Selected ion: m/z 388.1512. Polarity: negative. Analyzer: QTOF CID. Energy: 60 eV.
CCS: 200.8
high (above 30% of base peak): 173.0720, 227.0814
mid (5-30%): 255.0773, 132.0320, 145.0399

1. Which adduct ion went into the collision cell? [M+HCOO]-
2. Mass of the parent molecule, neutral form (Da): 343.1532
3. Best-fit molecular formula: C18H21N3O4
4. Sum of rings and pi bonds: 10
5. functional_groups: amide, benzene ring, morpholine
6. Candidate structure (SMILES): O=C(CCC(=O)N1CCOCC1)Nc1ccc2oc(C3CC3)nc2c1
7. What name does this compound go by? N-(2-cyclopropyl-1,3-benzoxazol-5-yl)-4-(morpholin-4-yl)-4-oxobutanamide
